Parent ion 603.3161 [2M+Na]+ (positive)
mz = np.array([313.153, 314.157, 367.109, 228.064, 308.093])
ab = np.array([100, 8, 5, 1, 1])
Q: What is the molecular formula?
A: C16H22N2O3
Q: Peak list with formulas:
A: 313.153 C16H22N2NaO3+
Q: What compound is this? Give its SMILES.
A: COc1cccc2c1OCC(NC(=O)NC1CCCC1)C2
Q: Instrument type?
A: Bruker timsTOF Pro 2
Q: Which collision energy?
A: 40 eV
Q: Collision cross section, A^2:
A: 292.4
